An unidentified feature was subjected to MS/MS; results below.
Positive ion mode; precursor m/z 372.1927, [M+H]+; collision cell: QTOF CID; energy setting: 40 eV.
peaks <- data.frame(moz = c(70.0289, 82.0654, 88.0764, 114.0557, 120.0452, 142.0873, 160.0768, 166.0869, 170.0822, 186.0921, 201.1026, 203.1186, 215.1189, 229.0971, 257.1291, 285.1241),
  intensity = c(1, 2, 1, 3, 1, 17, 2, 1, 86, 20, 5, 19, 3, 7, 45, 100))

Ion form [M+H]+; neutral M computed as 372.1927 - 1.0073 = 371.1854.
57 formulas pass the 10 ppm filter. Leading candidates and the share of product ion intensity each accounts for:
C18H30NO5P -2.0 ppm, 94%
C20H25N3O4 +2.5 ppm, 100%
C18H27F2N3OS +3.1 ppm, 93%
C14H26N7O3P +5.3 ppm, 100%
Parsimony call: C20H25N3O4 (+2.5 ppm, RDBE 10) beats C14H26N7O3P, which covers the fragments equally but needs more heteroatom kinds.
Assign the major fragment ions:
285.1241 C16H17N2O3+, loss of morpholine (C4H9NO)
257.1291 C15H17N2O2+, loss of C5H9NO2
229.0971 C13H13N2O2+, loss of C7H13NO2
203.1186 C12H15N2O+, loss of C8H11NO3
201.1026 C12H13N2O+, loss of C8H13NO3
186.0921 C12H12NO+, loss of C8H14N2O3
170.0822 C8H12NO3+, loss of C12H14N2O
142.0873 C7H12NO2+, loss of C13H14N2O2
114.0557 C5H8NO2+, loss of C15H18N2O2
Which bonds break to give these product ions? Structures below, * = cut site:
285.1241 *C(=O)CCC(=O)N1CCC(c2nc3ccccc3o2)CC1
257.1291 *CCC(=O)N1CCC(c2nc3ccccc3o2)CC1
229.0971 *C(=O)N1CCC(c2nc3ccccc3o2)CC1
203.1186 *N1CCC(c2nc3ccccc3o2)CC1
Taken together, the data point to O=C(CCC(=O)N1CCC(c2nc3ccccc3o2)CC1)N1CCOCC1 (C20H25N3O4).
